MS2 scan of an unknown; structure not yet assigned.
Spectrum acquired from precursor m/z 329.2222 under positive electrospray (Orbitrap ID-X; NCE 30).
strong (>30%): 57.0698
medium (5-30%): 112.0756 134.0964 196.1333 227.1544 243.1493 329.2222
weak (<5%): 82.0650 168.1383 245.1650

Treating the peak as [M+H]+ leaves a neutral of 329.2222 - 1.0073 = 328.2149 Da.
11 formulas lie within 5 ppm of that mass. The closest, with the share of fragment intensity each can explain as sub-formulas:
C20H28N2O2 -0.5 ppm, 100%
C10H26F2N8O2 +0.7 ppm, 80%
C15H29ClN6 +2.1 ppm, 69%
C17H29FN2O3 -4.0 ppm, 89%
C13H25FN8O +4.2 ppm, 88%
The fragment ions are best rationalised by C20H28N2O2 (delta -0.5 ppm, RDBE 8).
Assigned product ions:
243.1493 C15H19N2O+, loss of C5H10O
227.1544 C15H19N2+, loss of C5H10O2
196.1333 C11H18NO2+, loss of C9H11N
168.1383 C10H18NO+, loss of C10H11NO
134.0964 C9H12N+, loss of C11H17NO2
112.0756 C6H10NO+, loss of C14H19NO
57.0698 C4H9+, loss of C16H20N2O2; butyl cation
Rough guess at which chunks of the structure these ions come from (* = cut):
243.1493 *N1CCC(C(=O)N2c3ccccc3CC2C)CC1
196.1333 *C(=O)C1CCN(C(=O)C(C)(C)C)CC1
168.1383 *C1CCN(C(=O)C(C)(C)C)CC1
134.0964 *N1c2ccccc2CC1C
The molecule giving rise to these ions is CC1Cc2ccccc2N1C(=O)C1CCN(C(=O)C(C)(C)C)CC1 (C20H28N2O2).
